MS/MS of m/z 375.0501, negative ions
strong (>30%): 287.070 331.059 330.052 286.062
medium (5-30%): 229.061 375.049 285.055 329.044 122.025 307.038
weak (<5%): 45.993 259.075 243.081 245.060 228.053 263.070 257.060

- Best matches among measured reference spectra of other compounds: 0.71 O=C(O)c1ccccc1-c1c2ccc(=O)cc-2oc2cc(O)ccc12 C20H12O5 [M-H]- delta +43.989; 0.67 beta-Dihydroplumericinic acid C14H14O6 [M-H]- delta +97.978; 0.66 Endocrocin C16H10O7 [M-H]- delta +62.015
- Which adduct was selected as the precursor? [M-H]-
- If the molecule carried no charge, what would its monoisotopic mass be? 376.0583
- Possible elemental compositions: C11H10F2N6O7 (-1.4 ppm), C21H12O7 (-2.5 ppm), C16H14FN4O2PS (+3.9 ppm), C14H12N6O5S (-4.3 ppm); 92 CHNOPSFCl formulas within 5 ppm
- Formula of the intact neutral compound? C21H12O7
- Which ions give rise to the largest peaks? 331.059 C20H11O5-, 330.052 C20H10O5-, 287.070 C19H11O3-, 286.062 C19H10O3-, 285.055 C19H9O3-
- What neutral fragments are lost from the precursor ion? CO2 (carbon dioxide) to 331.059
- Equivalents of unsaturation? 16
- To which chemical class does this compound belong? 1-benzopyrans
- Give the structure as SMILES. c1cc2c(cc1O)Oc1cc(O)ccc1C21OC(=O)c2cc(C(=O)O)ccc21
- Which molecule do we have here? 5-Carboxyfluorescein
- Which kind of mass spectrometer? Orbitrap ID-X, MSn scans merged into one pseudo-MS2
- Energy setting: NCE 20/30/40/60 merged
